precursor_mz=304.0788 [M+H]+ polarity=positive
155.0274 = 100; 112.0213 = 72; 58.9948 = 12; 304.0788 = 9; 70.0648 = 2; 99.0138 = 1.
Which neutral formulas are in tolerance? C9H11F2N7OS (+0.5 ppm), C11H17N3O3S2 (+1.3 ppm), C8H18FN3O4S2 (-2.5 ppm); 27 CHNOPSFCl formulas within 5 ppm. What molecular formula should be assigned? C11H17N3O3S2. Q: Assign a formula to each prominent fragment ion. 155.0274 C6H7N2OS+, 112.0213 C5H6NS+, 58.9948 C2H3S+. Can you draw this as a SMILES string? c1cnc(CCNC(=O)N2CCS(=O)(=O)CC2C)s1. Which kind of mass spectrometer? Orbitrap ID-X. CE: stepped or merged NCE 15/20/60.
